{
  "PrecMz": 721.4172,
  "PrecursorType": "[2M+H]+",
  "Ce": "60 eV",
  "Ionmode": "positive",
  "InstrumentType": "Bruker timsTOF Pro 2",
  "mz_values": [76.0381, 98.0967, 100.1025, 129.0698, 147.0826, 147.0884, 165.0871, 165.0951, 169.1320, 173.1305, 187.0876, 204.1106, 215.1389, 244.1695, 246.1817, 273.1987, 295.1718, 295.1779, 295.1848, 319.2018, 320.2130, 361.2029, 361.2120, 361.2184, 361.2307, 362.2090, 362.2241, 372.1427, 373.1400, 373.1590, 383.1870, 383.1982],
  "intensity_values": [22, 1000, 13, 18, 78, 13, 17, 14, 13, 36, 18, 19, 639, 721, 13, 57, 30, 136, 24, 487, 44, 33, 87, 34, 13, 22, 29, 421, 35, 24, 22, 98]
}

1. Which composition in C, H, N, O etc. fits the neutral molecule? C20H28N2O4
2. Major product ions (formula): 361.2120 C20H29N2O4+; 319.2018 C18H27N2O3+; 244.1695 C16H22NO+; 215.1389 C10H19N2O3+; 98.0967 C6H12N+
3. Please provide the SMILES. C1(N(CC(=O)O)C(C)=O)CCCN(C(=O)CCCc2ccccc2)CC1
